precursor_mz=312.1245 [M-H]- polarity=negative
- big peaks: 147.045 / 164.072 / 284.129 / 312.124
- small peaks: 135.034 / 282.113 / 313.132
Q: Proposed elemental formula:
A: C18H19NO4
Q: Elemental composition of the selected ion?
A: C18H18NO4-
Q: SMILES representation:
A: CCOC(=O)c1ccc(N2C(=O)C3CC=C(C)CC3C2=O)cc1
Q: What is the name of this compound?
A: ethyl 4-(5-methyl-1,3-dioxo-2,3,3a,4,7,7a-hexahydro-1H-isoindol-2-yl)benzoate
Q: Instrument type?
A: Bruker timsTOF Pro 2
Q: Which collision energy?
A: 20 eV
Q: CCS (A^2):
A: 180.8
